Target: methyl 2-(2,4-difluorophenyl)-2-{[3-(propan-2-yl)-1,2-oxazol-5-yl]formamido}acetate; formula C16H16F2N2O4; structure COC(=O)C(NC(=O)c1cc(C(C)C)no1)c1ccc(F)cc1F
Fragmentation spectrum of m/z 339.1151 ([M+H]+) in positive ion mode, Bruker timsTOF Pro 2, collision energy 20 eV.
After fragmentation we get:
ProductMz	RelativeIntensity
138.0560	5.2
157.0469	89.1
185.0417	84.6
279.0947	100.0
339.1148	2.9
CCS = 177.4
